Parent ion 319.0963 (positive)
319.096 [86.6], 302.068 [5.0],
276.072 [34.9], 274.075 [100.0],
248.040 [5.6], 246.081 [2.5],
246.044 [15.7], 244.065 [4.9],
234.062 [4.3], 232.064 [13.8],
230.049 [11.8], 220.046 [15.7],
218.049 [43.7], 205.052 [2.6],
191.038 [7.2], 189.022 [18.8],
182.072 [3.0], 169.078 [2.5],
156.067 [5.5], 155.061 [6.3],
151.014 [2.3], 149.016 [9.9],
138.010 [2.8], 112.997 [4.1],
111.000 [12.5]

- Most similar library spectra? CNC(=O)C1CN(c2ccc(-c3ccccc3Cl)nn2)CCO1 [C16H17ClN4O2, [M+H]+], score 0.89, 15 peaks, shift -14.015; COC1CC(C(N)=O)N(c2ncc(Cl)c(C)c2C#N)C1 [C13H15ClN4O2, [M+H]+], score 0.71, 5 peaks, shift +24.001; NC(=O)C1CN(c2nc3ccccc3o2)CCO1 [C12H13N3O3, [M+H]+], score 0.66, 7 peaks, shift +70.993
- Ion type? [M+H]+
- Possible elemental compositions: C10H12F2N6O4 (+0.7 ppm), C15H15ClN4O2 (+2.1 ppm), C8H17F3N6S2 (-5.7 ppm), C12H18F4O3S (-7.1 ppm), C16H10N6O2 (+7.9 ppm); 75 CHNOPSFCl formulas within 10 ppm
- Which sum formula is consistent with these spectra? C15H15ClN4O2
- Major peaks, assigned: 274.075 C14H13ClN3O+; 246.044 C12H9ClN3O+; 232.064 C12H11ClN3+; 218.049 C11H9ClN3+; 189.022 C10H6ClN2+
- Which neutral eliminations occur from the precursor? CH3NO (formamide (or NH3 + CO)) to 274.075
- Rings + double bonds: 10
- Structure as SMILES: NC(=O)C1CN(c2ccc(-c3ccccc3Cl)nn2)CCO1
- Instrument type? Bruker timsTOF Pro 2
- Collision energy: stepped 20/40/60 eV
- CCS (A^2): 170.8
